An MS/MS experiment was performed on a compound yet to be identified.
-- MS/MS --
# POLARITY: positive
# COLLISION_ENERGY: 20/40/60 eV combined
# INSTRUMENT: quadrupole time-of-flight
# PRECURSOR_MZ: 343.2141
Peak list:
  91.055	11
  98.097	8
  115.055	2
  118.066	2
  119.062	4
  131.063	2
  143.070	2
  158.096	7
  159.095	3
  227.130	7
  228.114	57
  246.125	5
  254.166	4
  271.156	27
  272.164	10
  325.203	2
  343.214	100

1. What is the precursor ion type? [M+H]+
2. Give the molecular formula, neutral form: C19H26N4O2
3. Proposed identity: 2,2-dimethyl-4-{5-methyl-1-[2-(propan-2-yl)phenyl]-1H-1,2,4-triazole-3-carbonyl}morpholine
4. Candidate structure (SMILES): Cc1nc(C(=O)N2CCOC(C)(C)C2)nn1-c1ccccc1C(C)C
